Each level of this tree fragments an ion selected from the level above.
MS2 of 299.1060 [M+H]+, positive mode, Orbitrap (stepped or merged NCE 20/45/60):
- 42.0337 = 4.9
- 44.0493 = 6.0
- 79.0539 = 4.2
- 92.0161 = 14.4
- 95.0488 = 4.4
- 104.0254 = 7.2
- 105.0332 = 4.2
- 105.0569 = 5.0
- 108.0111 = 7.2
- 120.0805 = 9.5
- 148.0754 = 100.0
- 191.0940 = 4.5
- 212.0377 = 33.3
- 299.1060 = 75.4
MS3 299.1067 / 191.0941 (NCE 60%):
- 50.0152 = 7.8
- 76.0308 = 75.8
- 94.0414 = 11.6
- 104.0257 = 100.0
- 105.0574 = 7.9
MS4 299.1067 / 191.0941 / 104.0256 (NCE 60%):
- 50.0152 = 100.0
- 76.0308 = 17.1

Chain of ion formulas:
C13H19N2O4S+, minus C2H6NO2S gives C11H13NO2+, minus C4H9NO gives C7H4O+
Formula	C13H18N2O4S
Smiles	CN(C)S(=O)(=O)c1ccc(C(=O)N2CC(CO)C2)cc1
